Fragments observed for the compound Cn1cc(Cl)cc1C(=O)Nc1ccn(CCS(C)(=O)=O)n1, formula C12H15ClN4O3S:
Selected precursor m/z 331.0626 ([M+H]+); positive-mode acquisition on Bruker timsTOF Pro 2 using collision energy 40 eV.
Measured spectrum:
over 30%: 107.016 [C3H7O2S+]; 116.027 [C5H7ClN+]; 142.006 [C6H5ClNO+] | 5 to 30%: 80.050 [C5H6N+]; 81.001 [CH5O2S+]; 81.058 [C5H7N+]; 109.027; 110.035 [C4H4N3O+]; 136.051 [C6H6N3O+]; 206.036; 233.059 [C11H10ClN4+]; 234.067; 313.053 [C12H14ClN4O2S+] | up to 5%: 114.011 [C5H5ClN+]; 178.029; 216.044 [C7H10N3O3S+]
